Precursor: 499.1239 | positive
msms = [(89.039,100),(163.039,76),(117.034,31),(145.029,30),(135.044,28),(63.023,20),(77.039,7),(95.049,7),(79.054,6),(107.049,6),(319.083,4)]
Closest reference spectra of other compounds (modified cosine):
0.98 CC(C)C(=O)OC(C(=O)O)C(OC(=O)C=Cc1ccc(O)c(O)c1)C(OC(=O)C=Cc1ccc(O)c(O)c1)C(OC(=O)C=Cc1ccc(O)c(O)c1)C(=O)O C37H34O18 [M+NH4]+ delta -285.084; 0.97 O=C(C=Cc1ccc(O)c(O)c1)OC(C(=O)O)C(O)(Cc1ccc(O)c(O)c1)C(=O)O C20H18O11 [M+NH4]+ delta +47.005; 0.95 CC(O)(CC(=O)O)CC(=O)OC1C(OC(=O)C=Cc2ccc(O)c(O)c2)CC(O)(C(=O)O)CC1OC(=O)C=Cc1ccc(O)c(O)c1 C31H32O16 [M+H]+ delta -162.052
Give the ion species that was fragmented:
[M+H-H2O]+
Candidate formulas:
C14H29FN2O15S (-0.2 ppm), C18H30ClN2O11P (-0.7 ppm), C25H24O12 (+0.8 ppm), C22H24F4N4O2S2 (-1.0 ppm), C24H19F3N4O6 (+2.9 ppm); 284 CHNOPSFCl formulas within 5 ppm
Best-fit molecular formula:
C25H24O12
Predicted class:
Organooxygen compounds / Alcohols and polyols
Predicted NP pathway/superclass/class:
Shikimates and Phenylpropanoids > Phenylpropanoids (C6-C3)
Report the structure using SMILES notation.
O=C(C=Cc1ccc(O)c(O)c1)OC1CC(O)(C(=O)O)CC(OC(=O)C=Cc2ccc(O)c(O)c2)C1O
Compound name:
Dicaffeoylquinic acid
Organisms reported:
Ipomoea batatas, Solidago canadensis, Pyrus communis, among others
MS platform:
Orbitrap ID-X, MSn scans merged into one pseudo-MS2
Which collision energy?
NCE 20/30/40/60 merged
